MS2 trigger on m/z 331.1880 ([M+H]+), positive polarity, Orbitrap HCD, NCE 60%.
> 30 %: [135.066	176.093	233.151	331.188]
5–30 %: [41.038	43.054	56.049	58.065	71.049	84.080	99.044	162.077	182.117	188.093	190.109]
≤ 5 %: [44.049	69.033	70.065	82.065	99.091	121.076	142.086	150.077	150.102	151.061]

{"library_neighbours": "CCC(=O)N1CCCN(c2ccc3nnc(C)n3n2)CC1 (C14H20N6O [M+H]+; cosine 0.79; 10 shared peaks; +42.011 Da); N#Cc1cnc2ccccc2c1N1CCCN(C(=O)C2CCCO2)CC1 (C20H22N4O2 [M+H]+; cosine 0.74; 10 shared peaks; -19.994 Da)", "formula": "C16H22N6O2", "fragments": "233.151 C11H17N6+; 190.109 C9H12N5+; 176.093 C8H10N5+; 162.077 C7H8N5+; 135.066 C6H7N4+; 84.080 C5H10N+; 71.049 C4H7O+; 56.049 C3H6N+", "smiles": "Cc1nnc2ccc(N3CCCN(C(=O)C4CCOC4)CC3)nn12"}
